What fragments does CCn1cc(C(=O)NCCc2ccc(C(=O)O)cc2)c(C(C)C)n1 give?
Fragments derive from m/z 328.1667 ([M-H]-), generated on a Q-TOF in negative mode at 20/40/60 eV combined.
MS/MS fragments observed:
[109.078, 40%] "C6H9N2-", [111.057, 7%], [135.045, 6%] "C8H7O2-", [137.108, 7%] "C8H13N2-", [180.114, 10%] "C9H14N3O-", [256.146, 60%] "C15H18N3O-", [284.178, 12%] "C17H22N3O-", [328.167, 100%] "C18H22N3O3-"
CCS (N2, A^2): 184.2
